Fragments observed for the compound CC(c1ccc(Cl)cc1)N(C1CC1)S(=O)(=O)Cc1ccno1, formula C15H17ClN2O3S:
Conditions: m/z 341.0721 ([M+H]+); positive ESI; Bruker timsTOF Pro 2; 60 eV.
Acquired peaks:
Abundant [above 30% of base peak]: m/z 77.040 [C6H5+] 103.055 [C8H7+] 139.032
Low abundance [below 5%]: m/z 83.038 [C4H5NO+] 102.047 [C8H6+]
